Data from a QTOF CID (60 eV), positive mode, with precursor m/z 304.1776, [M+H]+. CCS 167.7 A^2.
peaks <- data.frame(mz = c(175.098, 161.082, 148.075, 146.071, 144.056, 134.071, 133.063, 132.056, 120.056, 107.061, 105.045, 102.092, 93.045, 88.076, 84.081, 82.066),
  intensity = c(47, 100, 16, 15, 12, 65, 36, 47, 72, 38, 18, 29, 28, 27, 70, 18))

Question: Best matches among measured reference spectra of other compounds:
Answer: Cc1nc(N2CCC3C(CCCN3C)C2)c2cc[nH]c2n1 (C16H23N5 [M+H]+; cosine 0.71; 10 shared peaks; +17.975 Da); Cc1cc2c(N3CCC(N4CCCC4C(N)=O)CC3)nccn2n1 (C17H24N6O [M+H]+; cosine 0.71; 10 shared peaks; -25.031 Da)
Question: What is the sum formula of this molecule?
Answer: C15H21N5O2
Question: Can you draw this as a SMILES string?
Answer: COCCN1CCCN(c2nccn3nc(C)cc23)CC1=O
